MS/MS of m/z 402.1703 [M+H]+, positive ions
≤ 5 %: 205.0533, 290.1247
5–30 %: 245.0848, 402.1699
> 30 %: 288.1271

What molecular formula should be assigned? C20H24ClN5O2
Fragment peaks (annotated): 288.1271 C16H19ClN3+, 245.0848 C14H14ClN2+
Connectivity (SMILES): COCc1noc(CN2Cc3cnn(-c4ccccc4Cl)c3CC(C)(C)C2)n1
MS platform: Bruker timsTOF Pro 2
Energy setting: 20 eV
CCS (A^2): 196.1
